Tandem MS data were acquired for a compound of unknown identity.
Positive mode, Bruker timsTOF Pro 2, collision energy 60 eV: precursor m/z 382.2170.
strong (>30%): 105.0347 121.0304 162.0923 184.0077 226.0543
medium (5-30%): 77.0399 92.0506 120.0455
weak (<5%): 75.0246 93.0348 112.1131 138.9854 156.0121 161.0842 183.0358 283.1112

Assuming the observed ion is [M+H]+, M is 382.2170 - 1.0073 = 381.2097 Da.
Accurate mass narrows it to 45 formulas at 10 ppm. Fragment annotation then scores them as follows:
C17H25F2N7O +2.3 ppm, 88%
C19H31N3O3S +2.9 ppm, 100%
C17H28FN7S -3.6 ppm, 68%
Discriminating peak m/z 138.9854: C19H31N3O3S explains as C6H3O2S+; C17H25F2N7O has no candidate.
Taking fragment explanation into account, C19H31N3O3S ranks highest (+2.9 ppm; RDBE 6).
What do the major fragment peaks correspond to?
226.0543 C10H12NO3S+, loss of C9H20N2
184.0077 C7H6NO3S+, loss of C12H26N2
162.0923 C10H12NO+, loss of C9H20N2O2S
120.0455 C7H6NO+, loss of C12H26N2O2S
105.0347 C7H5O+, loss of C12H27N3O2S; benzoyl
Fragment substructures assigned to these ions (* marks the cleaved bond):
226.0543 *C(=O)c1ccc(S(=O)(=O)NC(C)C)cc1
162.0923 *CCCNC(=O)c1ccc(*)cc1
120.0455 *NC(=O)c1ccc(*)cc1
105.0347 *C(=O)c1ccc(*)cc1
Best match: CC1CCN(CCCNC(=O)c2ccc(S(=O)(=O)NC(C)C)cc2)CC1 [C19H31N3O3S]
